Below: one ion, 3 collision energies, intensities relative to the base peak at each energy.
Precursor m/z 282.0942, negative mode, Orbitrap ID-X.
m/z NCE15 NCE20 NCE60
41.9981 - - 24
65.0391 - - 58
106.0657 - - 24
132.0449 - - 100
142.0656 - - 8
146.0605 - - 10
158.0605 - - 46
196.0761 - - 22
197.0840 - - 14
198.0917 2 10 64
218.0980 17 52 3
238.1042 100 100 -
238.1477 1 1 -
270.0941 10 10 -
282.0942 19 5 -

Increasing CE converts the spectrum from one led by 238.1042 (C13H14F2NO-) to one led by 132.0449 (C8H6NO-).
Q: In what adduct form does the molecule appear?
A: [M-H]-
Q: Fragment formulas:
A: 270.0941 C13H14F2NO3-; 238.1042 C13H14F2NO-; 218.0980 C13H13FNO-; 198.0917 C13H12NO-; 197.0840 C13H11NO-; 196.0761 C13H10NO-; 158.0605 C10H8NO-; 146.0605 C9H8NO-
Q: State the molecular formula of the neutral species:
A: C14H15F2NO3
Q: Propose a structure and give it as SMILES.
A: C(=O)(Nc1cccc(CC(=O)O)c1)C1(C(C)(F)F)CC1
